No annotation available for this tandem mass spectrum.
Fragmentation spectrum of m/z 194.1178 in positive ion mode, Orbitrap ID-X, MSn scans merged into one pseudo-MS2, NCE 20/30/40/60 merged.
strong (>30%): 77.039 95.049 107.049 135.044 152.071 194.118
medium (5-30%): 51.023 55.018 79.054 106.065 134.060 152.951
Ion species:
[M+H-H2O]+
Formula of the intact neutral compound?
C11H17NO3
Resolved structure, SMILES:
N(CC(O)c1ccc(O)c(O)c1)C(C)C
Substance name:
Isoproterenol
